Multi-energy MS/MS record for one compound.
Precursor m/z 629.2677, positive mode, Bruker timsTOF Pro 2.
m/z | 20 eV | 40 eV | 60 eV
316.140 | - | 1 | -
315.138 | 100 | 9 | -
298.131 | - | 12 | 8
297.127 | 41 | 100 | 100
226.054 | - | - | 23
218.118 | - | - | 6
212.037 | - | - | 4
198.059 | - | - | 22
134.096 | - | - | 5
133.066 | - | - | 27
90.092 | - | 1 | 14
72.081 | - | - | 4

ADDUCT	[2M+H]+
FRAGMENTS	226.054 C10H12NO3S+, 198.059 C9H12NO2S+, 133.066 C9H9O+, 90.092 C4H12NO+
FORMULA	C14H22N2O4S
SMILES	CNS(=O)(=O)c1ccc(CCC(=O)NCC(C)CO)cc1
